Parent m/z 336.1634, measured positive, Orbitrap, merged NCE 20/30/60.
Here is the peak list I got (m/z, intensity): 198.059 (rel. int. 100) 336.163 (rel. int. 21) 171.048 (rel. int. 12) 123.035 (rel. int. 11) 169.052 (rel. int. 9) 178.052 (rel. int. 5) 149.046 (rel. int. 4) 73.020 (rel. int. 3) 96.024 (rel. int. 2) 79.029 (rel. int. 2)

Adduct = [M+H]+
Formula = C16H19F2N5O
Smiles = FC(F)c1nnc2ccc(N3CC4(CCOCC4)C3C3CC3)nn12
